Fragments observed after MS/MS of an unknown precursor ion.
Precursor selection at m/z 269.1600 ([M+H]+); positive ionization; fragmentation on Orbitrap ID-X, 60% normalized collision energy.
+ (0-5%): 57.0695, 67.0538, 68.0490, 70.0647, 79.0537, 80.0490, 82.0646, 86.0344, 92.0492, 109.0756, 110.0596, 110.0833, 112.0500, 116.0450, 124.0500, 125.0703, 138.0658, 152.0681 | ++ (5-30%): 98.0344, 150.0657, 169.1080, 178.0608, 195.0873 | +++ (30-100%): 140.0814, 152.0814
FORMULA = C12H20N4O3
SMILES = c1(C2CCCN(C(=O)OC(C)(C)C)C2)n[nH]c(=O)[nH]1
